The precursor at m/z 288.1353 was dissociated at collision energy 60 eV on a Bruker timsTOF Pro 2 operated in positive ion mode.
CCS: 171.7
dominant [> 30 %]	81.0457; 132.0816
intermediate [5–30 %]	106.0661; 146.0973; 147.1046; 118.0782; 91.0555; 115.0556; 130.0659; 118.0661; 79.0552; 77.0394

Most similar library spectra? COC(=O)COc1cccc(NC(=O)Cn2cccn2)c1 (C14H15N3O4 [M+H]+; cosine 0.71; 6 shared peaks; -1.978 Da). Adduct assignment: [M+H]+. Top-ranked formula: C15H17N3O3. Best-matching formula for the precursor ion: C15H18N3O3+. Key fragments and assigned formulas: 147.1046 C10H13N+, 146.0973 C10H12N+, 132.0816 C9H10N+, 130.0659 C9H8N+, 118.0782 C9H10+, 115.0556 C9H7+, 106.0661 C7H8N+, 81.0457 C4H5N2+. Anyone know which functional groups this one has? carboxylic acid, amide, benzene ring, pyrazole. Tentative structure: CC(C)(C(=O)O)c1ccc(NC(=O)Cn2cccn2)cc1. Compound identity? 2-methyl-2-{4-[2-(1H-pyrazol-1-yl)acetamido]phenyl}propanoic acid.
